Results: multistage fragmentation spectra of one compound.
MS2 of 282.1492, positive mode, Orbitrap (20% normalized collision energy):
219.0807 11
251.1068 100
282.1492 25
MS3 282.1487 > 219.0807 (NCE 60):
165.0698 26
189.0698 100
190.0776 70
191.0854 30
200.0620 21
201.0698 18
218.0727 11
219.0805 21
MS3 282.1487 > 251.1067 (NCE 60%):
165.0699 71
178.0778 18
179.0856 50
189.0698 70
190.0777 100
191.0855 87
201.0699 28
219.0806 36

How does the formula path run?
C18H20NO2+ -(C2H9NO)-> C16H11O+
C18H20NO2+ -(CH5N)-> C17H15O2+
Adduct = [M+H]+
Formula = C18H19NO2
Smiles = c1c2c3c(c(O)c1OC)-c1ccccc1CC3N(C)CC2
Name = (-)-Lirinidine
